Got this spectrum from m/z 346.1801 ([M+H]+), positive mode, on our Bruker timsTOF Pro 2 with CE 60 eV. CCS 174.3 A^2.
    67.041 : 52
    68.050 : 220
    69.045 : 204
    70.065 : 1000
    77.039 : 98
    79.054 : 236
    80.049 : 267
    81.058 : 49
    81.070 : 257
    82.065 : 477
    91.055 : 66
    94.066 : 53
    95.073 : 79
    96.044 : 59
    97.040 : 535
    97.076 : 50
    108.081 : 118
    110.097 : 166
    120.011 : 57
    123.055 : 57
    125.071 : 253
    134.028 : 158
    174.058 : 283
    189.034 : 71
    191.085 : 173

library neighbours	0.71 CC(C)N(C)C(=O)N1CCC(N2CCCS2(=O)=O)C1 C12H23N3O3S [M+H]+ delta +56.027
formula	C15H27N3O4S
groups	methoxy; sulfonamide; urea; pyrrolidine
smiles	COCC1(CNC(=O)N2CCC(N3CCCS3(=O)=O)C2)CCC1
